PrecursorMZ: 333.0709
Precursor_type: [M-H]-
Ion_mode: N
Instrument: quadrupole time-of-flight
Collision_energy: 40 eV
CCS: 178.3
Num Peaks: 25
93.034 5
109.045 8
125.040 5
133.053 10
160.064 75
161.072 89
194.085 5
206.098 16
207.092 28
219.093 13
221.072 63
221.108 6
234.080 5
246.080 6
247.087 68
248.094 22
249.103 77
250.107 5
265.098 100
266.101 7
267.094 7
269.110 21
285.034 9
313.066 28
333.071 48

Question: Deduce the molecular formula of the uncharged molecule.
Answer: C16H15FN2O3S
Question: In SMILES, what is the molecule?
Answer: Cc1ccc(S(=O)(=O)Nc2ccc3c(c2)CCC(=O)N3)c(F)c1
